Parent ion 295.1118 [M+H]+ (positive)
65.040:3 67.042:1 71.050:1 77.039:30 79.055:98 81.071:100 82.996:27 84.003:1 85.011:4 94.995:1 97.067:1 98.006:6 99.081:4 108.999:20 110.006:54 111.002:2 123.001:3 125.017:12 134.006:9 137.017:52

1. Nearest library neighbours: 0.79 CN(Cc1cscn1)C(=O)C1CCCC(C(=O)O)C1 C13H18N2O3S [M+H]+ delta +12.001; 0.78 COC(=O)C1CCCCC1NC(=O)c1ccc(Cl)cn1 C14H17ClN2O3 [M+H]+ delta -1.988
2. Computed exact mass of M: 294.1038
3. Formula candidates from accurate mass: C11H19FN2O4S (-1.5 ppm), C14H18N2O3S (+2.4 ppm), C15H11FN6 (+5.4 ppm), C11H16F2N2O5 (+6.1 ppm), C6H14F4N6O3 (-6.2 ppm); 38 CHNOPSFCl formulas within 10 ppm
4. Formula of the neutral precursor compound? C14H18N2O3S
5. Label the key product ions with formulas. 137.017 C6H5N2S+; 125.017 C5H5N2S+; 123.001 C5H3N2S+; 99.081 C6H11O+; 85.011 C4H5S+; 82.996 C4H3S+; 81.071 C6H9+; 79.055 C6H7+
6. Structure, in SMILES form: CC(OCC1CCCCO1)c1nc(-c2ccsc2)no1
7. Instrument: Bruker timsTOF Pro 2
8. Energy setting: 60 eV
9. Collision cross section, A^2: 163.8
